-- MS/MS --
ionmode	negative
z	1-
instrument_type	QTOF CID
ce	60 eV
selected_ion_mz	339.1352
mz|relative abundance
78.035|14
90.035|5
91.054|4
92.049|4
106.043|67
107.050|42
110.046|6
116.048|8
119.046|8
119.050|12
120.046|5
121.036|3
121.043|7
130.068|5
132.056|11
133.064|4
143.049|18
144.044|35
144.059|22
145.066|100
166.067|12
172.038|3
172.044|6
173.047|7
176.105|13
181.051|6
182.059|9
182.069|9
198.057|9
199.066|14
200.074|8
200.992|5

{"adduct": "[M-H]-", "precursor_ion": "C19H19N2O4-", "fragments": "199.066 C12H9NO2-, 145.066 C10H9O-, 144.059 C10H8O-, 144.044 C9H6NO-, 119.050 C8H7O-, 107.050 C7H7O-, 106.043 C7H6O-, 78.035 C5H4N-", "formula": "C19H20N2O4", "rdbe": "11", "smiles": "COc1ccccc1CC1CCCN1C(=O)c1cccc(C(=O)O)n1"}
